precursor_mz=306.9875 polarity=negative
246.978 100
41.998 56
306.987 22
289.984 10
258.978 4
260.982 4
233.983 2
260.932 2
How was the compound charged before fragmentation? [M]-. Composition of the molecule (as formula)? C9H4F3N3O4S. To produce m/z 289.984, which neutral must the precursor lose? HO. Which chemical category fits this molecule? Organoheterocyclic compounds > Benzothiazoles. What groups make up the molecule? amide, nitro, benzene ring, thiazole, trifluoromethyl. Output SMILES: NC(=O)c1sc2c([N+](=O)[O-])cc(C(F)(F)F)cc2[n+]1[O-]. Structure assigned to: CYCLAPOLIN 9. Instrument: Orbitrap ID-X. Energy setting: NCE 20.
